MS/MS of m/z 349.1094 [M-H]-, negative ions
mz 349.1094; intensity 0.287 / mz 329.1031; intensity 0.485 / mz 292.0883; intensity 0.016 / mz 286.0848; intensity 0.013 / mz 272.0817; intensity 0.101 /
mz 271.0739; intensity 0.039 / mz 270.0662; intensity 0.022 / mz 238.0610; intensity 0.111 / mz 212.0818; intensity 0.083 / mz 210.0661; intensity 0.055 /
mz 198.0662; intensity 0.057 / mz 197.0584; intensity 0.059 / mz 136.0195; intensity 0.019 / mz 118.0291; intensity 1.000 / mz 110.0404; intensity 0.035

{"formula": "C19H15FN4O2", "fragments": "329.1031 C19H13N4O2-; 238.0610 C13H8N3O2-; 212.0818 C12H10N3O-; 210.0661 C12H8N3O-; 198.0662 C11H8N3O-; 197.0584 C11H7N3O-; 118.0291 C7H4NO-; 110.0404 C6H5FN-", "groups": "amide, benzene ring, indole, aryl fluoride", "smiles": "C(C(=O)Nc1ccccc1F)n1ccc2ccc(-c3nnc(C)o3)cc21", "instrument": "Orbitrap ID-X", "collision_energy": "30% (normalized)"}
